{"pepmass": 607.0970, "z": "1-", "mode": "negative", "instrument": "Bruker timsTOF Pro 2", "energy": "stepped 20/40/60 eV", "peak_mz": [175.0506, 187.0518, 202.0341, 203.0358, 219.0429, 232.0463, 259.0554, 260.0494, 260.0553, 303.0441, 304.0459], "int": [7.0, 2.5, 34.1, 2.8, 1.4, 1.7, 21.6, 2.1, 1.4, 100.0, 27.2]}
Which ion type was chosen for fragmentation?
[2M-H]-
Predicted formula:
C14H12N2O4S
Molecular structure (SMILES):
O=C(O)CNC(=O)c1ccc(NC(=O)c2cccs2)cc1
